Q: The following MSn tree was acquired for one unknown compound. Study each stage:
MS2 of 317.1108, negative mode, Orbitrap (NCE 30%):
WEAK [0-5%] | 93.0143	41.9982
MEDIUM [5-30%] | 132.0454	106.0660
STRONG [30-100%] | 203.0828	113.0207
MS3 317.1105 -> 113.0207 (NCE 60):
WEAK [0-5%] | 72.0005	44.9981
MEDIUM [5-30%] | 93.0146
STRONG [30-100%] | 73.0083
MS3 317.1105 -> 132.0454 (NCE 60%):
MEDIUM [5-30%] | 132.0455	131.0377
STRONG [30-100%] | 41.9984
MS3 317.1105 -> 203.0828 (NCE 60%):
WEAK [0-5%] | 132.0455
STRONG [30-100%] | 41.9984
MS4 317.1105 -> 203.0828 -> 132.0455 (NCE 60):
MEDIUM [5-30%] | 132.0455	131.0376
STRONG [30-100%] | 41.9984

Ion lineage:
C17H15F2N2O2- -(C11H12N2O2)-> C6H3F2-
C17H15F2N2O2- -(C9H9F2NO)-> C8H6NO-
C17H15F2N2O2- -(C6H4F2)-> C11H11N2O2- -(C3H5NO)-> C8H6NO-
{"adduct": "[M-H]-", "formula": "C17H16F2N2O2", "smiles": "CCNC(=O)c1ccc(C)c(NC(=O)c2cccc(F)c2F)c1"}
